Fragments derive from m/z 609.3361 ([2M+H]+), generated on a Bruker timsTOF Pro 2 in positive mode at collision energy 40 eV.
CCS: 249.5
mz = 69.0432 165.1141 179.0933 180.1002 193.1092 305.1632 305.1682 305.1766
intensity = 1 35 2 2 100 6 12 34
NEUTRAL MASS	304.1648
FORMULA	C14H20N6O2
RDBE	8
GROUPS	lactam; tertiary amine; piperazine; pyrazole
SMILES	CCCc1noc(CN2CCN(c3cnn(C)c3)C(=O)C2)n1
